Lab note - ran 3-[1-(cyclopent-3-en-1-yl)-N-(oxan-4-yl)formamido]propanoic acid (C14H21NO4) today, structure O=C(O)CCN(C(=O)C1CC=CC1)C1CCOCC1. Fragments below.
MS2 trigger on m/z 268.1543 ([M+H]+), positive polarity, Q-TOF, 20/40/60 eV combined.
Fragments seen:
MAJOR (30-100%): m/z 174.113
MODERATE (5-30%): m/z 67.055, 95.050, 102.055, 114.092, 156.102, 250.144, 268.155
MINOR (0-5%): m/z 65.039, 70.066, 84.045, 85.065, 90.055, 166.087, 184.097
CCS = 161.0
